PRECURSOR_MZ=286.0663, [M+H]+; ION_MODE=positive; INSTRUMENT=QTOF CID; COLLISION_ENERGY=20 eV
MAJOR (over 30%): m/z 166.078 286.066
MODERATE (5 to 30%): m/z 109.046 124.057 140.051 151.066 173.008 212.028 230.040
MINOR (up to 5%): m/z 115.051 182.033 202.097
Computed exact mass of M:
285.0583
What's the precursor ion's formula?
C11H13FN3O3S+
What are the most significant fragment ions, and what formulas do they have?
230.040 C8H9FN3O2S+; 173.008 C7H6FO2S+; 109.046 C7H6F+
Composition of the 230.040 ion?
C8H9FN3O2S+
Precursor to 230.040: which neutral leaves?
C3H4O
Any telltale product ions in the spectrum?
109.046 = fluorobenzyl
Formula:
C11H12FN3O3S
Compute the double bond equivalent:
7
What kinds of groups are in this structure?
aniline nitrogen; sulfonamide; benzene ring; aryl fluoride
Which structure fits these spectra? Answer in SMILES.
CCc1nc(NS(=O)(=O)c2cc(C)cc(F)c2)no1
